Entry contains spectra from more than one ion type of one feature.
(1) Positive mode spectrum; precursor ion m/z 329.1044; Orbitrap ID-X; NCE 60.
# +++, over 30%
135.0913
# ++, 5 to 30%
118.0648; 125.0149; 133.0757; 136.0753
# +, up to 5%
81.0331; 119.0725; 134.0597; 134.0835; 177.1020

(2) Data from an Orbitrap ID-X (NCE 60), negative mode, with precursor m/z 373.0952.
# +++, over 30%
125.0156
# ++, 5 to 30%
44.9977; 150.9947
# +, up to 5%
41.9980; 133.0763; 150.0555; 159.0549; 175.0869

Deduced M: 328.0971 from 329.1044 as [M+H]+; 328.0970 from 373.0952 as [M+HCOO]-.
formula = C18H17ClN2O2
fragments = from the [M+HCOO]- precursor, 150.9947 C8H4ClO-; 125.0156 C7H6Cl-
smiles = CC(=O)N1CCc2ccc(NC(=O)Cc3ccc(Cl)cc3)cc21
